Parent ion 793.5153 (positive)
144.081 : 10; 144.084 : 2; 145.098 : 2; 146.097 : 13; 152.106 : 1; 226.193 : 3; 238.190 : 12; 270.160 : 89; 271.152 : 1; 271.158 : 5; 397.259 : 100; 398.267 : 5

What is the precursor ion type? [2M+H]+
Monoisotopic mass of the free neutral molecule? 396.2525
Formula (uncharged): C23H32N4O2
Identify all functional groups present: amide, tertiary amine, benzene ring, indole, piperazine
Elucidated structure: Cc1cc2ccccc2n1CC(=O)N1CCN(CC(=O)N2CCCCCC2)CC1
Which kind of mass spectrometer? Bruker timsTOF Pro 2
Energy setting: 60 eV
Collision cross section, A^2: 280.5
